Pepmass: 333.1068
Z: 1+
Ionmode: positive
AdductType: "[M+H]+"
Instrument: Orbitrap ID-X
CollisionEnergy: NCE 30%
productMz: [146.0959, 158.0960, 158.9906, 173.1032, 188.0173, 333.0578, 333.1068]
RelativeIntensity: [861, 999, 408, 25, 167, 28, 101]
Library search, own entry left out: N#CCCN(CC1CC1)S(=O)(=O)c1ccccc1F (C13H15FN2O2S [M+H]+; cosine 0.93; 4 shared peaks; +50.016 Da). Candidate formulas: C17H17FN2O2S (+0.1 ppm), C10H25N2O4PS2 (+0.6 ppm), C18H21O2PS (-1.4 ppm), C25H13F (-1.8 ppm), C11H23Cl2FN4S (-2.8 ppm); 39 CHNOPSFCl formulas within 5 ppm. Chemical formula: C17H17FN2O2S. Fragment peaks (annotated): 158.9906 C6H4FO2S+; 158.0960 C11H12N+; 146.0959 C10H12N+. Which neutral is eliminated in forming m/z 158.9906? C11H14N2. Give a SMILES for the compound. Cc1cc2cc(CNS(=O)(=O)c3ccc(F)cc3)ccc2n1C.
